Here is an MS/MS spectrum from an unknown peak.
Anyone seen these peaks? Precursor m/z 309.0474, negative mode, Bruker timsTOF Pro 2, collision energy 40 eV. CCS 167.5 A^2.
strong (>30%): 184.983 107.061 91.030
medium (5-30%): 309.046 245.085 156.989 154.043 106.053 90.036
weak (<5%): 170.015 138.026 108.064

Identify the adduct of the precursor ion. [M-H]-. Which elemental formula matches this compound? C14H15ClN2O2S. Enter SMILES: Cc1cccc(NS(=O)(=O)c2cc(C)c(Cl)cc2C)n1.
